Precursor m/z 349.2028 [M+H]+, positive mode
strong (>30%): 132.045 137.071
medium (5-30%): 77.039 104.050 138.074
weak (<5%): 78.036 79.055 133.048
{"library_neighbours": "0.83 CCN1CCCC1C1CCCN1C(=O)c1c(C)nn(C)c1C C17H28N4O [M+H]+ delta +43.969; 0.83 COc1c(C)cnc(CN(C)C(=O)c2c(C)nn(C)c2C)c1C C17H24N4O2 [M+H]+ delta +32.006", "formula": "C21H24N4O", "name": "1,3,5-trimethyl-N-(2-{[methyl(phenyl)amino]methyl}phenyl)-1H-pyrazole-4-carboxamide", "smiles": "c1(NC(=O)c2c(C)nn(C)c2C)ccccc1CN(C)c1ccccc1", "instrument": "Bruker timsTOF Pro 2", "collision_energy": "60 eV", "ccs": "184.7"}
